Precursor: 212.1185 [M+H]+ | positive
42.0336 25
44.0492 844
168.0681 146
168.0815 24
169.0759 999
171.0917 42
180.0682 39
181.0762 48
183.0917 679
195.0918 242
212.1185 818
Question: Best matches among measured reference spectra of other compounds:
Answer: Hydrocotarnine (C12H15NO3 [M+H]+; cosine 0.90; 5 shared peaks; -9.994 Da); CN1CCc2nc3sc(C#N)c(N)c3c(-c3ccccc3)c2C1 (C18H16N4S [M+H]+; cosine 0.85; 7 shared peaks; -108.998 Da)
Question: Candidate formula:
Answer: C13H13N3
Question: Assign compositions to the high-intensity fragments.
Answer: 195.0918 C13H11N2+; 183.0917 C12H11N2+; 181.0762 C12H9N2+; 180.0682 C12H8N2+; 171.0917 C11H11N2+; 169.0759 C11H9N2+; 168.0681 C11H8N2+; 44.0492 C2H6N+
Question: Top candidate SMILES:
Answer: c1cnc2cc3c(cc2n1)C1CNCC3C1
Question: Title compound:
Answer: Varenicline
Question: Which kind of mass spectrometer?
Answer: Orbitrap ID-X
Question: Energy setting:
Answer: 45% (normalized)
